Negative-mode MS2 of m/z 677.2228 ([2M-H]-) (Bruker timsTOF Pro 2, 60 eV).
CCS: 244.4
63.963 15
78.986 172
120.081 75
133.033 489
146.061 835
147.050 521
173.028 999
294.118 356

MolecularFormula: C16H21NO5S. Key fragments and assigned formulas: 294.118 C15H20NO3S-, 173.028 C7H9O3S-, 147.050 C6H11O2S-, 146.061 C9H8NO-, 133.033 C5H9O2S-. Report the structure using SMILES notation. CC(C(=O)O)c1cccc(NC(=O)CS(=O)(=O)C2CCCC2)c1.
